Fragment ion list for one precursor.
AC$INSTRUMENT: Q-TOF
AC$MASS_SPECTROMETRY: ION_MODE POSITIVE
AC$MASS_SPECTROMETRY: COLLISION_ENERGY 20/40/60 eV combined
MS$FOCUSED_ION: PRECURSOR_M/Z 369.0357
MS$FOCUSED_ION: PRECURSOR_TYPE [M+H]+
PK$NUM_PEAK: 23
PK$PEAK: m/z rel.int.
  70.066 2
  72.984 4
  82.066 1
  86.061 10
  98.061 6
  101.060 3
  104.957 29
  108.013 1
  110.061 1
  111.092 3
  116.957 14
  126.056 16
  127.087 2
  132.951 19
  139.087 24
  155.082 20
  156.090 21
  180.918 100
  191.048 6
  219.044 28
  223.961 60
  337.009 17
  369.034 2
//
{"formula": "C12H17ClN2O5S2", "smiles": "O(C)C(=O)CCCNC(=O)CN(C)S(=O)(=O)c1ccc(Cl)s1", "name": "methyl 4-[2-(N-methyl-5-chlorothiophene-2-sulfonamido)acetamido]butanoate"}
